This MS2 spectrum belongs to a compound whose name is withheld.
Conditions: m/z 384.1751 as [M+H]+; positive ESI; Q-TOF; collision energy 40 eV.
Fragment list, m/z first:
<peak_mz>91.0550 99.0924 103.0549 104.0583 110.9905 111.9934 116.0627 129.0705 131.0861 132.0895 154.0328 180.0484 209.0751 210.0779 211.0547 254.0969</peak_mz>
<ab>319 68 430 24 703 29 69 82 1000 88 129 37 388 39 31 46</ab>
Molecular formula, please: C21H25N3O2S. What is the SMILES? O=C(CN1CCN(C(=O)c2cccs2)CC1)NC1(c2ccccc2)CCC1.
